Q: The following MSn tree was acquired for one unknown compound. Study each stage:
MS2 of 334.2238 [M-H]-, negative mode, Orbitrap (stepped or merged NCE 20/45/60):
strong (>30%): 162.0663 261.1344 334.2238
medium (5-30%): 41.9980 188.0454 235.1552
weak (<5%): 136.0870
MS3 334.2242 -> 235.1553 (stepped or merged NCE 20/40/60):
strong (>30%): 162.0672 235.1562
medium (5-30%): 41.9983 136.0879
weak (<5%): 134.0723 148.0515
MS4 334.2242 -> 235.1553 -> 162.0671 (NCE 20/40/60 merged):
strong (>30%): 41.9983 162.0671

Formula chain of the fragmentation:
C17H28N5O2- -(C5H9NO)-> C12H19N4O- -(C4H11N)-> C8H8N3O-
Formula: C17H29N5O2
Smiles: CCN(CC)C(=O)Nc1cc(NC(=O)N(CC)CC)c(C)nc1C
